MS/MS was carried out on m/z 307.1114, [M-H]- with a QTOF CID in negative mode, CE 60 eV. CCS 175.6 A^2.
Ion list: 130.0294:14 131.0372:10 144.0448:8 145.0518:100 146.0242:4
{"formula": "C15H20N2O3S", "smiles": "C1C(=O)N(C)c2ccc(S(=O)(=O)NCC3(CC)CC3)cc21"}
